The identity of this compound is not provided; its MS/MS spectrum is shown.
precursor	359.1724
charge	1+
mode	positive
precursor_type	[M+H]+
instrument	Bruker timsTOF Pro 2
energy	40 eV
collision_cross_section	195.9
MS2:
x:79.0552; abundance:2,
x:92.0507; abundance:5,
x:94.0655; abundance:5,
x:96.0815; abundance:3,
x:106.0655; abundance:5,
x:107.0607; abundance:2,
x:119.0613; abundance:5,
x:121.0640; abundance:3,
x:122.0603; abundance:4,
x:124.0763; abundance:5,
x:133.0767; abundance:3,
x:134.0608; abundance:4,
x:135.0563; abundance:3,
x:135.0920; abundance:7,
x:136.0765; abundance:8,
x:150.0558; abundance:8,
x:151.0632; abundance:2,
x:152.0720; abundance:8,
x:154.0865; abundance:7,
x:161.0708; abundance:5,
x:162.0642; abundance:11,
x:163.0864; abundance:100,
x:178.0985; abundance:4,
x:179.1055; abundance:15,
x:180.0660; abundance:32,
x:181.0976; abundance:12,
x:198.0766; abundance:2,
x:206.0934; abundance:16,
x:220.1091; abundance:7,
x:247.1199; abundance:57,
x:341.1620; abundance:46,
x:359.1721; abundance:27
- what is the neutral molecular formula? C18H22N4O4
- Substructure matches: amide; aniline nitrogen; pyridine; morpholine
- Compound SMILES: C1COCCC1c1nc(C(=O)Nc2ccc(N3CCOCC3)cn2)co1
